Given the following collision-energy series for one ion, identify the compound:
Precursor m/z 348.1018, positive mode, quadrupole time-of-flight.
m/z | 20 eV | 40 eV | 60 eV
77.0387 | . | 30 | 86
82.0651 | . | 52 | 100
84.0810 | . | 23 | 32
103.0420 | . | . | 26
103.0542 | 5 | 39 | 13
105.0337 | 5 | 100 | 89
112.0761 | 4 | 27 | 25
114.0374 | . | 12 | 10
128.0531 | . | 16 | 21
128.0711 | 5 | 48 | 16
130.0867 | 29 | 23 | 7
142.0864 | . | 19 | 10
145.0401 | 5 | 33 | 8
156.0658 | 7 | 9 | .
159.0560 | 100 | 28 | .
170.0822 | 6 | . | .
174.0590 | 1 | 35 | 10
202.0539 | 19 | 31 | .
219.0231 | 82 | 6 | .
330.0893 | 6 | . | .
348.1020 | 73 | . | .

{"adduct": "[M+H]+", "fragments": "219.0231 C10H7N2O2S+; 202.0539 C8H12NO3S+; 174.0590 C7H12NO2S+; 145.0401 C8H5N2O+; 142.0864 C7H12NO2+; 130.0867 C6H12NO2+; 128.0711 C6H10NO2+; 128.0531 C6H10NS+", "formula": "C16H17N3O4S", "smiles": "O=C(O)C1CCN(C(=O)CSc2nnc(-c3ccccc3)o2)CC1", "name": "1-{2-[(5-phenyl-1,3,4-oxadiazol-2-yl)sulfanyl]acetyl}piperidine-4-carboxylic acid"}
